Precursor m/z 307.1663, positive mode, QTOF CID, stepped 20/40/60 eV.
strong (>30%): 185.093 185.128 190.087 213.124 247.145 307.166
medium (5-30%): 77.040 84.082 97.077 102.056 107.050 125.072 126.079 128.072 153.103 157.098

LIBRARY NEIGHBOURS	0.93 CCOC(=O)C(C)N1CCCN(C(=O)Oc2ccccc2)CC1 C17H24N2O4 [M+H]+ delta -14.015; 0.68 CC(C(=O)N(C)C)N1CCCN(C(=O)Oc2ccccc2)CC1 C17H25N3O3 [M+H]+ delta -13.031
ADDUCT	[M+H]+
FORMULA	C16H22N2O4
PRECURSOR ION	C16H23N2O4+
FRAGMENTS	247.145 C14H19N2O2+, 213.124 C10H17N2O3+, 190.087 C11H12NO2+, 185.128 C9H17N2O2+, 185.093 C8H13N2O3+
DIAGNOSTIC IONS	77.040 = phenyl
SMILES	COC(=O)C(C)N1CCCN(C(=O)Oc2ccccc2)CC1
